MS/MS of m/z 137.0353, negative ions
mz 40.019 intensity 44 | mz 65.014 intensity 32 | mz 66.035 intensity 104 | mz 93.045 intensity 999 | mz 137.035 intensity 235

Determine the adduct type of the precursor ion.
[M-H]-
Formula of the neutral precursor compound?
C6H6N2O2
Fragment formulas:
93.045 C5H5N2-, 65.014 C3HN2-
Which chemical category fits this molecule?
Organoheterocyclic compounds > Azoles > Imidazoles
Output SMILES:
O=C(O)C=Cc1cnc[nH]1
Which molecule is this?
urocanic acid
Which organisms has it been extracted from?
Homo sapiens
Instrument:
Orbitrap ID-X
Energy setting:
stepped or merged NCE 20/30/60
